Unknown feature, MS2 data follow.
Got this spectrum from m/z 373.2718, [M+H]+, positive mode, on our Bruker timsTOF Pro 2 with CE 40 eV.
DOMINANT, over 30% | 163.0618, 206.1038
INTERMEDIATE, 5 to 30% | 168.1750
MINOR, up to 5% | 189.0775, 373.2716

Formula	C20H32N6O
Smiles	CC(C)C1N(C(=O)Nc2cnc(N3CCNCC3)nc2)CC12CCCCC2
Name	N-[2-(piperazin-1-yl)pyrimidin-5-yl]-1-(propan-2-yl)-2-azaspiro[3.5]nonane-2-carboxamide
